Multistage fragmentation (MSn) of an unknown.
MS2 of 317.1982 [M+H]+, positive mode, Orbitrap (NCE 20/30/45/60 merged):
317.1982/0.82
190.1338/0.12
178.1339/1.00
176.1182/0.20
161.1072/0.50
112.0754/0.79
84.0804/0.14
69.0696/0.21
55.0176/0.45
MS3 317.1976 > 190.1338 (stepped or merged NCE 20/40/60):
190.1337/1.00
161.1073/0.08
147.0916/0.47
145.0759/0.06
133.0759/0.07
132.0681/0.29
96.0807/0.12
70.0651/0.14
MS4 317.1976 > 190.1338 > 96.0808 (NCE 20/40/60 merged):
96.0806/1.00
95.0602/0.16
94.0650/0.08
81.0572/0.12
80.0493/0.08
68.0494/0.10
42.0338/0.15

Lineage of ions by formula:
C17H25N4O2+ -(C6H9NO2)-> C11H16N3+ -(C5H6N2)-> C6H10N+
formula	C17H24N4O2
smiles	c1(C)ccnc(C2CCN(C(=O)C3(C)CCC(=O)NC3)CC2)n1
